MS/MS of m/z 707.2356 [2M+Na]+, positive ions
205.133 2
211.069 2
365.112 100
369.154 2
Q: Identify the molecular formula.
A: C13H21F3N2O3S
Q: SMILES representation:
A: CS(=O)(=O)CC1CCCCN1C(=O)NC1CC(C(F)(F)F)C1
Q: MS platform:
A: Bruker timsTOF Pro 2
Q: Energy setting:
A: 40 eV
Q: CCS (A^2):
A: 248.5
